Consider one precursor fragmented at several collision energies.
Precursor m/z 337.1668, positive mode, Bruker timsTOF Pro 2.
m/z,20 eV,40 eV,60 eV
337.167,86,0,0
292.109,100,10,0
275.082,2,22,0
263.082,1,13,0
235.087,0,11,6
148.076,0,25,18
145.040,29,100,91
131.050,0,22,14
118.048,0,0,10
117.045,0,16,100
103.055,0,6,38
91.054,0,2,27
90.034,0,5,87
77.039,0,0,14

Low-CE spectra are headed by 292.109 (C17H14N3O2+); high-CE spectra are headed by 117.045 (C7H5N2+).
Adduct	[M+H]+
Fragments	292.109 C17H14N3O2+, 275.082 C17H11N2O2+, 148.076 C9H10NO+, 145.040 C8H5N2O+, 131.050 C9H7O+, 117.045 C7H5N2+, 103.055 C8H7+, 91.054 C7H7+
Formula	C19H20N4O2
Smiles	C(=O)(NCCc1cccc(C(=O)N(C)C)c1)c1cccc2cn[nH]c12
